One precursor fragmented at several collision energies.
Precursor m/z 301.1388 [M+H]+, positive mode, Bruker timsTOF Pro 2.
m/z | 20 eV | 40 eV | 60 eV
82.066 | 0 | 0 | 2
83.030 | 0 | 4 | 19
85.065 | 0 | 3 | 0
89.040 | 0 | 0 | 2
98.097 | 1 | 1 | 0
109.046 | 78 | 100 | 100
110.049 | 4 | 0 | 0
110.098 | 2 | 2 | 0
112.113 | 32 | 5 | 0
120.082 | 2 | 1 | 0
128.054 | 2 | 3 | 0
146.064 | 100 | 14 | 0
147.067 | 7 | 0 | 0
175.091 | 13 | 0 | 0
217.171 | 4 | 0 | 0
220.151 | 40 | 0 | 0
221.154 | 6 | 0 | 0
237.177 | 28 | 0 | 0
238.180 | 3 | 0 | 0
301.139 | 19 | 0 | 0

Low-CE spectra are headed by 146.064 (C6H12NOS+); high-CE spectra are headed by 109.046 (C7H6F+).
Molecular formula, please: C14H21FN2O2S. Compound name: 1-{1-[(4-fluorophenyl)methanesulfonyl]-3-methylpiperidin-2-yl}methanamine. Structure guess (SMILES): CC1CCCN(S(=O)(=O)Cc2ccc(F)cc2)C1CN.
